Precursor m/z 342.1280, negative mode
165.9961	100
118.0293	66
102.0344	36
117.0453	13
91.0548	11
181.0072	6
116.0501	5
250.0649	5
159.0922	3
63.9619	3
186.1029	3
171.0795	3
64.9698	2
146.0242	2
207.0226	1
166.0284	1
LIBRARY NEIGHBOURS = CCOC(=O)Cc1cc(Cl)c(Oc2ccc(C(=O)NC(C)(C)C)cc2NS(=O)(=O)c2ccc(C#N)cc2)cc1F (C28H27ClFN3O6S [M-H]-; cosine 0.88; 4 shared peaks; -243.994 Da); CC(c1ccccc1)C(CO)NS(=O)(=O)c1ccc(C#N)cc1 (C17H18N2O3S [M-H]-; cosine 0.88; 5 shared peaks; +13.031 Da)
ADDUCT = [M-H]-
CANDIDATE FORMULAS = C18H21N3O2S (-0.5 ppm), C9H23FN7O2PS (-0.8 ppm), C13H24F2NO5P (-2.2 ppm), C11H24ClFN5O2P (+3.7 ppm), C13H16F3N7O (-4.6 ppm); 27 CHNOPSFCl formulas within 5 ppm
FORMULA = C18H21N3O2S
SMILES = c1cc(S(=O)(=O)NC(Cc2ccccc2)CN(C)C)ccc1C#N
INSTRUMENT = Orbitrap ID-X
COLLISION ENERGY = NCE 45
